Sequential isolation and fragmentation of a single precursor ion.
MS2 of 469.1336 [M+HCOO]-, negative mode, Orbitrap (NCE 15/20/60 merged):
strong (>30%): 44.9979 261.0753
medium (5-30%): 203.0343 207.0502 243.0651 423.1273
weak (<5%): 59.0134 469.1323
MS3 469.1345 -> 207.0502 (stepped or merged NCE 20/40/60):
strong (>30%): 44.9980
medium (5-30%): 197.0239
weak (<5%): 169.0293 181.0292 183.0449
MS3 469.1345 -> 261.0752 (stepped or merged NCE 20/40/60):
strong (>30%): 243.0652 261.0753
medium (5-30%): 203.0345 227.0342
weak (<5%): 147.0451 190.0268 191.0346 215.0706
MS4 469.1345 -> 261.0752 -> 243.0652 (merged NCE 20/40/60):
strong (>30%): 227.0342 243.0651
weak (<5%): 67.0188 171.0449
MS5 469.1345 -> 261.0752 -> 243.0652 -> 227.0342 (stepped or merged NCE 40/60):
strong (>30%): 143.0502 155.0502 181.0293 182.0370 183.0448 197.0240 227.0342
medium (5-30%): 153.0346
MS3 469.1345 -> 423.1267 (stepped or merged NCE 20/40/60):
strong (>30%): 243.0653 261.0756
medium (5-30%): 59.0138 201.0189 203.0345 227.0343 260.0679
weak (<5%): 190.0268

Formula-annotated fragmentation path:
C21H25O12- -(C7H12O7)-> C14H13O5- -(H2O)-> C14H11O4- -(CH4)-> C13H7O4-
C21H25O12- -(CH2O2)-> C20H23O10-
Formula	C20H24O10
Np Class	Shikimates and Phenylpropanoids; Coumarins; Furocoumarins
Smiles	CC(C)(O)C1Cc2cc3ccc(=O)oc3c(OC3OC(CO)C(O)C(O)C3O)c2O1
Name	Rutarin
